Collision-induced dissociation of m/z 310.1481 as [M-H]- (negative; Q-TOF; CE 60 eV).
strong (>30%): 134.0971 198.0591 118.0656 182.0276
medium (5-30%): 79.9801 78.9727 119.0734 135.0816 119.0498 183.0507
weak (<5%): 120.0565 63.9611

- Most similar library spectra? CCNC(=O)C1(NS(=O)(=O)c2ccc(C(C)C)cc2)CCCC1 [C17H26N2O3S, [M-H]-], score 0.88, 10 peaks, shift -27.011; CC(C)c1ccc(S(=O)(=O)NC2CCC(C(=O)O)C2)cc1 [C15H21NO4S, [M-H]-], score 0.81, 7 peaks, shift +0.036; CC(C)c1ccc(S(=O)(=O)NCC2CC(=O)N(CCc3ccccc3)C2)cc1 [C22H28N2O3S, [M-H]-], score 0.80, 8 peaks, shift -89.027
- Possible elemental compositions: C16H25NO3S (-0.4 ppm), C9H19F6N5 (+2.9 ppm), C13H23F2NO5 (+3.0 ppm), C13H27Cl2N3O (+7.3 ppm); 24 CHNOPSFCl formulas within 10 ppm
- Elemental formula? C16H25NO3S
- Formula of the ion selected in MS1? C16H24NO3S-
- Which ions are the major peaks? 198.0591 C9H12NO2S-; 182.0276 C8H8NO2S-; 79.9801 H2NO2S-; 78.9727 HNO2S-; 63.9611 O2S-
- Deduced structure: CC(C)c1cccc(S(=O)(=O)NC2CCCC2(C)CO)c1
